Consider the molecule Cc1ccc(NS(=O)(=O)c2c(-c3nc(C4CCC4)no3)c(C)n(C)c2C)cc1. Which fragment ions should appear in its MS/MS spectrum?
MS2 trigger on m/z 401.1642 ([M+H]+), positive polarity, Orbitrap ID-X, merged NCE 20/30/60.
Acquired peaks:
strong (>30%): 401.1634 [C20H25N4O3S+] 294.0908 [C13H16N3O3S+] 107.0725 [C7H9N+] 149.0704 232.1444 [C13H18N3O+]
medium (5-30%): 231.1366 218.0923 106.0646 [C7H8N+]
